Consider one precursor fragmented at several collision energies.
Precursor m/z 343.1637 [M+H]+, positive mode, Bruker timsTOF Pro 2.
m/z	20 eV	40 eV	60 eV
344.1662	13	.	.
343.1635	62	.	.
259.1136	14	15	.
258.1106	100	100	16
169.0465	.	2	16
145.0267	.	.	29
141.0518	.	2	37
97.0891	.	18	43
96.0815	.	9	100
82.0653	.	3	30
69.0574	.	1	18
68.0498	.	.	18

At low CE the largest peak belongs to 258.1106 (C13H15F3NO+); by high CE, 96.0815 (C6H10N+) is largest.
Fragments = 258.1106 C13H15F3NO+, 145.0267 C7H4F3+, 97.0891 C6H11N+, 96.0815 C6H10N+, 82.0653 C5H8N+, 69.0574 C4H7N+, 68.0498 C4H6N+
Formula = C17H21F3N2O2
Name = N-cyclopropyl-1-{2-[4-(trifluoromethyl)phenoxy]ethyl}pyrrolidine-2-carboxamide
Smiles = O=C(NC1CC1)C1CCCN1CCOc1ccc(C(F)(F)F)cc1
